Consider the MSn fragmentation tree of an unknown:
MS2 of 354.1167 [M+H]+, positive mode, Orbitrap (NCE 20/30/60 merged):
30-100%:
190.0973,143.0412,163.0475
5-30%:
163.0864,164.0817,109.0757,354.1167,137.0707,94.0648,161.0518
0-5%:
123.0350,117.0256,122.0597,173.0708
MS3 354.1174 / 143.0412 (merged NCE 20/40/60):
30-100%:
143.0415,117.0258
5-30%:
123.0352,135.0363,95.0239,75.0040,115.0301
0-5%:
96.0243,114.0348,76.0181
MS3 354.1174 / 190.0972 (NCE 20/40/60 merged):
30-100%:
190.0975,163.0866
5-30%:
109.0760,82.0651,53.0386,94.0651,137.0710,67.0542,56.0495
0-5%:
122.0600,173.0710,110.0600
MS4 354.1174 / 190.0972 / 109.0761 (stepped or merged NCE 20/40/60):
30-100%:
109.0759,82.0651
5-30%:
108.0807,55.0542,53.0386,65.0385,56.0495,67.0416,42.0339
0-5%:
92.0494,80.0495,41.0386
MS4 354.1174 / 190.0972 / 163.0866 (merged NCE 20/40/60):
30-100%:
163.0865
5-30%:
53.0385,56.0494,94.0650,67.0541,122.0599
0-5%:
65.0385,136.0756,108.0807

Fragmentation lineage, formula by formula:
C15H15F3N5O2+, minus C9H10FN3O2 gives C6H5F2N2+
C15H15F3N5O2+, minus C5H3F3N2O gives C10H12N3O+, minus CHN gives C9H11N2O+
Top-ranked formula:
C15H14F3N5O2
Proposed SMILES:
FC(F)(F)c1ccn(C(C)c2nc(-c3ccc(C)n(C)c3=O)no2)n1
